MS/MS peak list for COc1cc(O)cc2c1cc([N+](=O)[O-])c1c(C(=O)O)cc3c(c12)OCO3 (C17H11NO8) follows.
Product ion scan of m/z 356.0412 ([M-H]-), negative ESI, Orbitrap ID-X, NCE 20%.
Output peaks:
356.040 : 3; 312.050 : 3; 310.047 : 100; 282.053 : 21
269.045 : 15; 268.037 : 3; 266.058 : 53; 253.013 : 6
240.042 : 3; 239.034 : 3; 196.052 : 3
